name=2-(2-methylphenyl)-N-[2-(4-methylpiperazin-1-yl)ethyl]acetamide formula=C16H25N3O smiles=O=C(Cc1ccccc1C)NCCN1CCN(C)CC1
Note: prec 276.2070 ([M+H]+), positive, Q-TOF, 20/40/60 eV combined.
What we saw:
77.039	7	C6H5+
79.054	7	C6H7+
101.108	10	C5H13N2+
103.055	6	C8H7+
105.070	92	C8H9+
127.123	4	C7H15N2+
132.081	2	C9H10N+
176.107	100	C11H14NO+
276.208	65	C16H26N3O+
Collision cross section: 168.1
